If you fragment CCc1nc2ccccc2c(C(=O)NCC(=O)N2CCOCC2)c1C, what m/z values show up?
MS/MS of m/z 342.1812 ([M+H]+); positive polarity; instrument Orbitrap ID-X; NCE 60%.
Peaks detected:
x: [155.0729, 168.0811, 170.0966, 171.1044, 198.0914, 227.1182]
int: [3, 2, 28, 39, 100, 21]
